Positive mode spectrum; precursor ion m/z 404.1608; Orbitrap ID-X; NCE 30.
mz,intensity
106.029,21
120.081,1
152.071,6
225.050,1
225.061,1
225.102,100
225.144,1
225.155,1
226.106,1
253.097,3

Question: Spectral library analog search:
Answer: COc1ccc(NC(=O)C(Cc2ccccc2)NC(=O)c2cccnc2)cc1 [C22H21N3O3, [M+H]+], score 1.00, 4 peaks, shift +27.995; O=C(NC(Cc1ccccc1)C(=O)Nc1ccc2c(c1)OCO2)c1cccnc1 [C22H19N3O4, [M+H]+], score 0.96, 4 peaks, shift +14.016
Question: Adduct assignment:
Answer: [M+H]+
Question: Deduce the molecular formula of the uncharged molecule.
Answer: C23H21N3O4
Question: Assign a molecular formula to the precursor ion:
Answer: C23H22N3O4+
Question: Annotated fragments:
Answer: 225.102 C14H13N2O+; 152.071 C8H10NO2+; 106.029 C6H4NO+
Question: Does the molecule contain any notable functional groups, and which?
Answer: amide, benzene ring, pyridine
Question: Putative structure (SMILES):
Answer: O=C(NC(Cc1ccccc1)C(=O)Nc1ccc2c(c1)OCCO2)c1cccnc1
